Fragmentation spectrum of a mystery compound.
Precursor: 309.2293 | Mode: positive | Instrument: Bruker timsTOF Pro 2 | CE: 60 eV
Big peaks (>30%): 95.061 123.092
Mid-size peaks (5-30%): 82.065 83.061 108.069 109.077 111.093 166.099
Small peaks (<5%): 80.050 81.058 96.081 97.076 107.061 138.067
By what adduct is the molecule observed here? [M+H]+
What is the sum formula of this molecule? C16H28N4O2
Assigned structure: CCc1nn(C)cc1CNC(=O)NC1CC(C)(C)OC1(C)C
